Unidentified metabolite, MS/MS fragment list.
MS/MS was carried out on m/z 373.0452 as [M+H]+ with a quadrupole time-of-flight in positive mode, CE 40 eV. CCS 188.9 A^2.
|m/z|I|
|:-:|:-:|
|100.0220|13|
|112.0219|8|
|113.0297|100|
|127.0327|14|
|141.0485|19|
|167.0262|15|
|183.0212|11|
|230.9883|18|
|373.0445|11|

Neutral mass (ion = [M+H]+): 373.0452 - 1.0073 = 372.0379 Da.
Formula: C15H17ClN2O3S2, +2.7 ppm, RDBE 8 (one of 198 candidates at 10 ppm).
Top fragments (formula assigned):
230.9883 C9H8ClO3S+, loss of C6H10N2S
167.0262 C9H8ClO+, loss of C6H10N2O2S2
141.0485 C6H9N2S+, loss of C9H9ClO3S
127.0327 C5H7N2S+, loss of C10H11ClO3S
113.0297 C5H7NS+, loss of C10H11ClNO3S
112.0219 C5H6NS+, loss of C10H12ClNO3S
100.0220 C4H6NS+, loss of C11H12ClNO3S
Parts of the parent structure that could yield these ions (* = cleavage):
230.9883 *S(=O)(=O)c1cc(Cl)c2c(c1)CC(C)O2
167.0262 *c1cc(Cl)c2c(c1)CC(C)O2
141.0485 *N(C)Cc1scnc1C
113.0297 *Cc1scnc1C
Identification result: 7-chloro-N,2-dimethyl-N-[(4-methyl-1,3-thiazol-5-yl)methyl]-2,3-dihydro-1-benzofuran-5-sulfonamide (C15H17ClN2O3S2) with SMILES Cc1ncsc1CN(C)S(=O)(=O)c1cc(Cl)c2c(c1)CC(C)O2.
